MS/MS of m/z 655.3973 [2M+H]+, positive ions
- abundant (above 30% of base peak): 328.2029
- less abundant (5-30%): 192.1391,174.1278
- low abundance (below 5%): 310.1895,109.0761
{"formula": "C19H25N3O2", "precursor_ion": "C38H51N6O4+", "fragments": "328.2029 C19H26N3O2+; 192.1391 C12H18NO+; 174.1278 C12H16N+; 109.0761 C6H9N2+", "smiles": "Cc1n[nH]c(C)c1CC(=O)N1CCCC(CO)(c2ccccc2)C1", "name": "2-(3,5-dimethyl-1H-pyrazol-4-yl)-1-[3-(hydroxymethyl)-3-phenylpiperidin-1-yl]ethan-1-one", "instrument": "Bruker timsTOF Pro 2", "collision_energy": "stepped 20/40/60 eV", "ccs": "260.0"}
